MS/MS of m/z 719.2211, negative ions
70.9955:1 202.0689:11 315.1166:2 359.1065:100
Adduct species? [2M-H]-. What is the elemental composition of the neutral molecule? C18H20N2O4S. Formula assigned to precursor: C36H39N4O8S2-. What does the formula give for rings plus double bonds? 10. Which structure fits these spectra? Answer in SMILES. Cc1ccc(-c2nc(C)c(C(=O)N3CCOC(C(=O)O)C3)s2)c(C)c1. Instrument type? Bruker timsTOF Pro 2. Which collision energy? stepped 20/40/60 eV. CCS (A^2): 253.5.
